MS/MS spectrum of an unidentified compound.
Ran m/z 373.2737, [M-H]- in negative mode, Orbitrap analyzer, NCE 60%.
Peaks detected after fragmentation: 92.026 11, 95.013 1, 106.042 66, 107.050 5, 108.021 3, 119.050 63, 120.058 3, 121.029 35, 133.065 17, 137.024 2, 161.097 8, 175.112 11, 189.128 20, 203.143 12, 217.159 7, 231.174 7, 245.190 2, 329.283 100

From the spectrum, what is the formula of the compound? C24H38O3
Structure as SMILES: CCCCCCC=CCCCCCCCCCc1cccc(O)c1C(=O)O
What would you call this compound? Ginkgolic acid C17:1
